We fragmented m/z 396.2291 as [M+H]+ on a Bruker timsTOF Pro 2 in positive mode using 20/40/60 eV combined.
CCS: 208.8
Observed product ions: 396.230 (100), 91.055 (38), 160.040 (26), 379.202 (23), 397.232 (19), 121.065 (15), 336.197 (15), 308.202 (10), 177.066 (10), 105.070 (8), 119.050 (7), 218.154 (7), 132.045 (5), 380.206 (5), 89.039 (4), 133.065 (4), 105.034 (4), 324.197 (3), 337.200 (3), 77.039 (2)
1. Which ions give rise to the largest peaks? 379.202 C23H27N2O3+, 336.197 C22H26NO2+, 308.202 C21H26NO+, 177.066 C9H9N2O2+, 160.040 C9H6NO2+, 121.065 C8H9O+, 105.070 C8H9+, 91.055 C7H7+
2. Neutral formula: C23H29N3O3
3. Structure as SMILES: COc1ccc(CCC2CCN(C(=O)c3ccc(CNC(N)=O)cc3)CC2)cc1
4. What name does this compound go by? [(4-{4-[2-(4-methoxyphenyl)ethyl]piperidine-1-carbonyl}phenyl)methyl]urea
